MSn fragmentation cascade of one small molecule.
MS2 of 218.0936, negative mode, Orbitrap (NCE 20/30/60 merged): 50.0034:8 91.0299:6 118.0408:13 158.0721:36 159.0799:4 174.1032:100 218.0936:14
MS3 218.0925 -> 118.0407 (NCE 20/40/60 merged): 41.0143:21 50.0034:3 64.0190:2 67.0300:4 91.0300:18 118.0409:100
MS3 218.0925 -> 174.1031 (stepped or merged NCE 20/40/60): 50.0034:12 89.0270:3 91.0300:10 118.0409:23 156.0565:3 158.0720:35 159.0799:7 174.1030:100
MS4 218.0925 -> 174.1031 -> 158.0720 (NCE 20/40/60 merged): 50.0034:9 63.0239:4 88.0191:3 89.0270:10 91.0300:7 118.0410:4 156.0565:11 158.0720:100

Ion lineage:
C11H12N3O2- -(C5H8O2)-> C6H4N3-
C11H12N3O2- -(CO2)-> C10H12N3- -(CH4)-> C9H8N3-
Selected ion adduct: [M-H]-
Q: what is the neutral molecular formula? C11H13N3O2
SMILES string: n1nc(C(C)(C)C)n2cc(C(=O)O)ccc12
